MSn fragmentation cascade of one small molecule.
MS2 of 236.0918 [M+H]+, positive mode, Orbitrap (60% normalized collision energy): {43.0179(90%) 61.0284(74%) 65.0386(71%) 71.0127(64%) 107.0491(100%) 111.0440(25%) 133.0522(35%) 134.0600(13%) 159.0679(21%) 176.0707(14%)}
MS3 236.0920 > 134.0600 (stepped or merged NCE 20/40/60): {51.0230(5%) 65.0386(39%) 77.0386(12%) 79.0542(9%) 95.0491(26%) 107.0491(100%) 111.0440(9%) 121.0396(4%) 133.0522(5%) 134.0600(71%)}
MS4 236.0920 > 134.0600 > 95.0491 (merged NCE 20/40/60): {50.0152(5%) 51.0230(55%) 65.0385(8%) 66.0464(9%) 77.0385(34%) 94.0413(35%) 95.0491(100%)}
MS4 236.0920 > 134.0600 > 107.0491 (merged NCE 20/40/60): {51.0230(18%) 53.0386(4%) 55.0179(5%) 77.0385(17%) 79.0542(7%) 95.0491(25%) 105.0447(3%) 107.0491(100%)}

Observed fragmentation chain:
C12H14NO4+ -(C4H6O3)-> C8H8NO+ -(C2HN)-> C6H7O+
C12H14NO4+ -(C4H6O3)-> C8H8NO+ -(CHN)-> C7H7O+
Molecular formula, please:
C12H13NO4
Annotated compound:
3-(4-HYDROXYPHENYL)-4,5-DIHYDRO-5-ISOXAZOLE-ACETIC ACID METHYL ESTER
Q: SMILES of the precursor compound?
C1(CC(=O)OC)CC(c2ccc(O)cc2)=NO1
